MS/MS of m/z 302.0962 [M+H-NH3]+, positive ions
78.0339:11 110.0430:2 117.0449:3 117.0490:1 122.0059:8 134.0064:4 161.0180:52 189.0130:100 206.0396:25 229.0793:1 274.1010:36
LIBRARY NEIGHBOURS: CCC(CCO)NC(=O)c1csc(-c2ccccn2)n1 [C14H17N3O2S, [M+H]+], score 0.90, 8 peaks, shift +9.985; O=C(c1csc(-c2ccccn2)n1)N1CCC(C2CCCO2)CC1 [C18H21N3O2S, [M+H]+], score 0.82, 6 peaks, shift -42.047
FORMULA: C15H18N4O2S
SMILES: CC(C)(C)C(NC(=O)c1csc(-c2ccccn2)n1)C(N)=O
INSTRUMENT: Bruker timsTOF Pro 2
COLLISION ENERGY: 20/40/60 eV combined
CCS: 172.9
